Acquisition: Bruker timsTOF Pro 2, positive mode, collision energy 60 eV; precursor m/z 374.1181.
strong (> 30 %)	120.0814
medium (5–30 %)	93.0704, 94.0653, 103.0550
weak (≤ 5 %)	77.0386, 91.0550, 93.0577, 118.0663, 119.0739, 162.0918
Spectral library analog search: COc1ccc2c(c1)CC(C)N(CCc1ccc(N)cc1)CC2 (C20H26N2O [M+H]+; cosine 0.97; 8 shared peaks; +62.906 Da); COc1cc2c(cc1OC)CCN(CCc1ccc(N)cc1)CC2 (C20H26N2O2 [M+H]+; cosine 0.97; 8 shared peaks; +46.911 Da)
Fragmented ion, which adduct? [M+H]+
neutral_monoisotopic_mass: 373.1096
Formulas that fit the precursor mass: C11H25ClN5O3PS (+1.1 ppm), C18H19N3O4S (+3.2 ppm), C13H26Cl2N3O3P (+5.2 ppm), C15H27Cl2FNO2P (-8.6 ppm); 112 CHNOPSFCl formulas within 10 ppm
Which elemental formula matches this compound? C18H19N3O4S
Anyone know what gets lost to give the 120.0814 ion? C10H10N2O4S
Double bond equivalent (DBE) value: 11
Functional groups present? amide; sulfonamide; benzene ring
Translate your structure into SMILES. CC(=O)Nc1cccc(C(C)NS(=O)(=O)Cc2noc3ccccc23)c1
